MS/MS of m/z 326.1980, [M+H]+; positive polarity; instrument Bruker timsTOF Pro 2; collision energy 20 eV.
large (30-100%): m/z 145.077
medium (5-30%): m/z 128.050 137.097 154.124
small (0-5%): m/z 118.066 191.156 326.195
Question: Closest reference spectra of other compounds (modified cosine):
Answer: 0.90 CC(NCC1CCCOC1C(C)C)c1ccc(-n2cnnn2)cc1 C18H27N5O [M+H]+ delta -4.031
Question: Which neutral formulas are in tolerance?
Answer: C18H23N5O (+1.4 ppm), C15H24FN5O2 (-2.1 ppm), C13H23F4N5 (+5.4 ppm), C16H33Cl2NO (-9.8 ppm); 22 CHNOPSFCl formulas within 10 ppm
Question: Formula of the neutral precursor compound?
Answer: C18H23N5O
Question: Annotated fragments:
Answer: 154.124 C9H16NO+, 137.097 C9H13O+
Question: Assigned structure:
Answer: CC(NC1C2CCOC2C12CCC2)c1ccc(-n2cnnn2)cc1
Question: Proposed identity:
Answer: N-{1-[4-(1H-1,2,3,4-tetrazol-1-yl)phenyl]ethyl}-4-oxaspiro[bicyclo[3.2.0]heptane-6,1'-cyclobutan]-7-amine
